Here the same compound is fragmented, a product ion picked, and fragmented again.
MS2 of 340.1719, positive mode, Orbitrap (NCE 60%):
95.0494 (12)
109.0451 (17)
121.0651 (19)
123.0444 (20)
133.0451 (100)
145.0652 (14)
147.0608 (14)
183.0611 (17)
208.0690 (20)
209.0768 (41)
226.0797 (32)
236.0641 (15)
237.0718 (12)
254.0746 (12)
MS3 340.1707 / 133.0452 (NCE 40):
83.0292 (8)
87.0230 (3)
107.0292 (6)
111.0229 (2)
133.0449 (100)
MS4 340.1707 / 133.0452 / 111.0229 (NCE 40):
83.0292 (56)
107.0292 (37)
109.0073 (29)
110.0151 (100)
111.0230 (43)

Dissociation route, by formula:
C21H23FNO2+, minus C12H17NO2 gives C9H6F+, minus FH3 gives C9H3+
{"adduct": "[M+H]+", "formula": "C21H22FNO2", "smiles": "COc1ccc2c(c1)C(c1ccc(F)cc1)=C(CN1CCCC1)CO2"}
